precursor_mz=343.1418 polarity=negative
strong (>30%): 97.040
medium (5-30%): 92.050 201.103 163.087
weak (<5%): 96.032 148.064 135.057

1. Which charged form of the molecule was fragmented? [M-H]-
2. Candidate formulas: C17H20N4O4 (+1.8 ppm), C13H28O8S (-4.1 ppm), C13H26ClFN2O5 (-6.8 ppm), C16H23F2N2O2P (+7.4 ppm); 61 CHNOPSFCl formulas within 10 ppm
3. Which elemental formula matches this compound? C17H20N4O4
4. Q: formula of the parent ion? C17H19N4O4-
5. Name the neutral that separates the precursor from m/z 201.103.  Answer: C5H6N2O3
6. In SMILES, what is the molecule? CCc1nc(C2(NC(=O)c3ccc(C(=O)O)c(C)n3)CCCC2)no1
7. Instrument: Bruker timsTOF Pro 2
8. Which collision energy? 40 eV
9. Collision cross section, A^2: 206.3
